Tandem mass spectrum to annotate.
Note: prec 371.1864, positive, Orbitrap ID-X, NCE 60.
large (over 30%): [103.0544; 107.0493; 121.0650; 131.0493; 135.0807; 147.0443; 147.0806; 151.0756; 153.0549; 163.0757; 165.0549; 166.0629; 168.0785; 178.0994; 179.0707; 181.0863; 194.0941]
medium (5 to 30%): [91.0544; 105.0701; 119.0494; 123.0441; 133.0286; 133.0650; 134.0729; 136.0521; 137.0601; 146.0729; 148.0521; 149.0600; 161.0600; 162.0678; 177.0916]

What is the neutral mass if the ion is [M+H-H2O]+? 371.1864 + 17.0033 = 388.1897 Da.
5 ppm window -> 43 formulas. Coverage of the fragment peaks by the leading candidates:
C19H29FO7 -0.1 ppm, 100%
C15H28N6O4S +1.1 ppm, 100%
C22H28O6 +2.8 ppm, 100%
C20H30F2O3S +3.4 ppm, 100%
C20H25FN4O3 -3.6 ppm, 65%
Fragment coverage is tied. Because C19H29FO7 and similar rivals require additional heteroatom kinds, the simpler C22H28O6 is chosen (+2.8 ppm; RDBE 9).
Breaking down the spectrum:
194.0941 C11H14O3+, loss of C11H13O2
181.0863 C10H13O3+, loss of C12H14O2
179.0707 C10H11O3+, loss of C12H16O2
178.0994 C11H14O2+, loss of C11H13O3
163.0757 C10H11O2+, loss of C12H16O3
153.0549 C8H9O3+, loss of C14H18O2
151.0756 C9H11O2+, loss of C13H16O3
147.0443 C9H7O2+, loss of C13H20O3
103.0544 C8H7+, loss of C14H20O5
Pieces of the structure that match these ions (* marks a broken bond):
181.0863 *Cc1cc(OC)c(OC)c(OC)c1
179.0707 *Oc1ccc(C=CCO)cc1OC
163.0757 *c1ccc(C=CCO)cc1OC
To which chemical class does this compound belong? Cinnamyl alcohols
The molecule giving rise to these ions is COc1cc(C=CCO)ccc1OC(C)Cc1cc(OC)c(OC)c(OC)c1 (C22H28O6).
